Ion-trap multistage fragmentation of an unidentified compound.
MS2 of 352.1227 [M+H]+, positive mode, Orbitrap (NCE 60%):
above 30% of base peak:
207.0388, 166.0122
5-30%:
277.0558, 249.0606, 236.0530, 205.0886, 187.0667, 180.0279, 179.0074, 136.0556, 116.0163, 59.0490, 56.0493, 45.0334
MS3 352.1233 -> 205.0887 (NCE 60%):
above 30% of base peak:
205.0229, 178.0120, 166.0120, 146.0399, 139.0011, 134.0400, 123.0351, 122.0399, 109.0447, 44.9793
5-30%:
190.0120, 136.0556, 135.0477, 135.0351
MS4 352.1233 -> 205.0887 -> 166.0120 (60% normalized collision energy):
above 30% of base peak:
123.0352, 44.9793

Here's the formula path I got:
C15H19FN5O2S+ -(C5H9NO2S)-> C10H10FN4+
Predicted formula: C15H18FN5O2S
Candidate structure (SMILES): COCCNC(=O)CSc1nnc2n1CCN2c1ccc(F)cc1
